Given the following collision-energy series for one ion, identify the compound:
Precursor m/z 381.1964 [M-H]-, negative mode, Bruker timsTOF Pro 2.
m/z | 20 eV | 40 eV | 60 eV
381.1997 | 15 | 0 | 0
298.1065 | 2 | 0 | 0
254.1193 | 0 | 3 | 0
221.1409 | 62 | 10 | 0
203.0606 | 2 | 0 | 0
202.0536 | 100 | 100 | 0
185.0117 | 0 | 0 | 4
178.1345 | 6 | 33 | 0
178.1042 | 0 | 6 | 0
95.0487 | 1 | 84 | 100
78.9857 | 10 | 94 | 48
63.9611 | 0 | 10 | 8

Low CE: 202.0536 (C8H12NO3S-) most intense. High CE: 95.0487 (C6H7O-) most intense.
{"formula": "C18H30N4O3S", "smiles": "Cc1cc(NC(=O)NC2CCCCC2S(C)(=O)=O)nn1C1CCCCC1"}
